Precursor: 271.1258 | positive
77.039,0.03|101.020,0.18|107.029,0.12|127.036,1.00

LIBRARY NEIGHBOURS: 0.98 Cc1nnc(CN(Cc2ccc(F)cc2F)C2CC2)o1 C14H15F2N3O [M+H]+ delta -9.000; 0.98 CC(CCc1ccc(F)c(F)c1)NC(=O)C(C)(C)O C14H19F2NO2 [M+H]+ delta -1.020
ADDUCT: [M+H]+
FORMULA: C13H16F2N2O2
FRAGMENTS: 127.036 C7H5F2+, 107.029 C7H4F+, 77.039 C6H5+
GROUPS: amide, secondary amine, benzene ring, morpholine, aryl fluoride
SMILES: O=C(CNCc1ccc(F)cc1F)N1CCOCC1
INSTRUMENT: Bruker timsTOF Pro 2
COLLISION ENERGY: 60 eV
CCS: 161.4
